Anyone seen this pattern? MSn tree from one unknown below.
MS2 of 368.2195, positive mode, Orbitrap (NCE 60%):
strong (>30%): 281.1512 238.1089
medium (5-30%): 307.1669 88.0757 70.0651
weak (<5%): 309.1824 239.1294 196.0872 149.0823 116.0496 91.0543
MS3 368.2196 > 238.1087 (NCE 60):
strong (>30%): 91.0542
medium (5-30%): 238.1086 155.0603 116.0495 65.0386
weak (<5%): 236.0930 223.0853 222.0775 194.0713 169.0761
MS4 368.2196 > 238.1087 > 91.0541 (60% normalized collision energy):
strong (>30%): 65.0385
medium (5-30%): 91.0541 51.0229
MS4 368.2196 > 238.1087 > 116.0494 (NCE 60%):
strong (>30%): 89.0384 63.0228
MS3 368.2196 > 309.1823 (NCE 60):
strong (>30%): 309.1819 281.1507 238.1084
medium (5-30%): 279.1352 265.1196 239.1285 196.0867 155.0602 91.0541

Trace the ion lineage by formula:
C19H26N7O+ -(C6H14N2O)-> C13H12N5+ -(C6H5N5)-> C7H7+
C19H26N7O+ -(C2H5NO)-> C17H21N6+
1. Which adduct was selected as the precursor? [M+H]+
2. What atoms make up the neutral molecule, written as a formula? C19H25N7O
3. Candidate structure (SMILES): Cc1ccccc1Nc1nc(N2CCN(CCO)CC2)nc2c1cnn2C
